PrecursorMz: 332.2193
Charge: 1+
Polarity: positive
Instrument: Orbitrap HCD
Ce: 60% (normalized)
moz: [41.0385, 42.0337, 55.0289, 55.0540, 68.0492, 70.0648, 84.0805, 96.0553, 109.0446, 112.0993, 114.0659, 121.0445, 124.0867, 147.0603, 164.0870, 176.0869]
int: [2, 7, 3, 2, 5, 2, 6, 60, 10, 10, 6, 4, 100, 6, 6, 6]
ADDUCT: [M+H]+
NEUTRAL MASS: 331.2121
PRECURSOR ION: C16H26N7O+
FRAGMENTS: 124.0867 C6H10N3+; 96.0553 C4H6N3+; 84.0805 C5H10N+; 68.0492 C4H6N+; 42.0337 C2H4N+
FORMULA: C16H25N7O
RDBE: 8
GROUPS: secondary amine
SMILES: C1CC(c2nc(C3CC3)n[nH]2)OC1CNCc1nn(CC)nc1C
